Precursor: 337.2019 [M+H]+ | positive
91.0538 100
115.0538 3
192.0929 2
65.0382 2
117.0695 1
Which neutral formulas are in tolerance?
C10H22F2N10O (0.0 ppm), C12H25F5N4O (-0.7 ppm), C20H24N4O (-1.2 ppm), C15H24F4N4 (+2.7 ppm); 13 CHNOPSFCl formulas within 5 ppm
What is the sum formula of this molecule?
C20H24N4O
Fragmentation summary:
91.0538 C7H7+
Structure, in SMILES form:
c1cccc(-c2nn(Cc3ccccc3)nc2CNC(C)(C)CO)c1
MS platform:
Orbitrap ID-X
CE:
NCE 60%
